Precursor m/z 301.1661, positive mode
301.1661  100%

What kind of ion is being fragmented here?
[M+H]+
From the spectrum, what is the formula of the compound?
C16H20N4O2
Canonical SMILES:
CCC1(C)COCCN1C(=O)c1ccc(-n2cnnc2)cc1
MS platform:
Orbitrap ID-X
Which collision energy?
20% (normalized)
